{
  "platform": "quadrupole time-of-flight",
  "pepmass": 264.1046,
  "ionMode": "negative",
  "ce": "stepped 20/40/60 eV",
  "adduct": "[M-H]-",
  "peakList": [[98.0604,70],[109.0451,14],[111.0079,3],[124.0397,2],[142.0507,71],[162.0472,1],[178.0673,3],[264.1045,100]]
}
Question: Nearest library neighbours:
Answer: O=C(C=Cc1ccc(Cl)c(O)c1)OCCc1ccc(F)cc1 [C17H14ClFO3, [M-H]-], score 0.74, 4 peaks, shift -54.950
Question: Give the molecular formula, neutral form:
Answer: C14H16FNO3
Question: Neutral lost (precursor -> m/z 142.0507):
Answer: C8H7F
Question: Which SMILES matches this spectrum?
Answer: CN(CCc1ccc(F)cc1)C(=O)C1CC1C(=O)O
